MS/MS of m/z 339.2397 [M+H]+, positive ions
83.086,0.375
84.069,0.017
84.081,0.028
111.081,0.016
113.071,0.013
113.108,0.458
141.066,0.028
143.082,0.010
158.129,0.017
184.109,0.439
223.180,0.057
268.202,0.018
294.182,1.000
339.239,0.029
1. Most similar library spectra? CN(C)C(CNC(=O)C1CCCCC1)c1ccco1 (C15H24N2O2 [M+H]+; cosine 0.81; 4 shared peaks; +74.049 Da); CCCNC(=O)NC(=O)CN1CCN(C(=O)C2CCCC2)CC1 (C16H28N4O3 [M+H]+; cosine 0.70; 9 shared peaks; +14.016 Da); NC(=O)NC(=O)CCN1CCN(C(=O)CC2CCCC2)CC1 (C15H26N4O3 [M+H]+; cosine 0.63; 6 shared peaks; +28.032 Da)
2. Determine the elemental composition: C17H30N4O3
3. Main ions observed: 294.182 C15H24N3O3+, 223.180 C13H23N2O+, 184.109 C8H14N3O2+, 113.108 C6H13N2+, 83.086 C6H11+
4. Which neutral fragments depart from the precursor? C2H7N (dimethylamine or ethylamine) to 294.182
5. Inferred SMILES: O=C(NCC)NC(=O)C(C)N1CCN(C(=O)C2CCCCC2)CC1
6. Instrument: Bruker timsTOF Pro 2
7. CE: 20/40/60 eV combined
8. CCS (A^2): 191.8
